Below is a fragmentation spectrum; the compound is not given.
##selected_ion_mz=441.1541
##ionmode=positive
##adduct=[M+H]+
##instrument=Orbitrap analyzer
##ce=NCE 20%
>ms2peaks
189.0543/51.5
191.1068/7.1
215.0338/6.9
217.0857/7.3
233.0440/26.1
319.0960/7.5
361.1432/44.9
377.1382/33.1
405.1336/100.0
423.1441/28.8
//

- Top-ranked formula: C24H24O8
- Structure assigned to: Auranticin A
- Output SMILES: CC=C(C)c1cc(OC)c(C)c2c1Oc1c(CO)c(O)cc(C(C)=CC(=O)O)c1C(=O)O2
- Which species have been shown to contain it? Pycnidiophora aurantiaca
